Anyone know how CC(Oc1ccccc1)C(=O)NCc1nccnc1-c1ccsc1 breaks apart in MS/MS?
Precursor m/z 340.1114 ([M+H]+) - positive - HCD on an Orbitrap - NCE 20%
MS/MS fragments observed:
121.0646 : 24 [C8H9O+]
175.0324 : 52 [C9H7N2S+]
192.0588 : 11 [C9H10N3S+]
218.0746 : 31 [C11H12N3S+]
246.0695 : 26 [C12H12N3OS+]
247.0771 : 3
322.1006 : 6 [C18H16N3OS+]
340.1107 : 100 [C18H18N3O2S+]
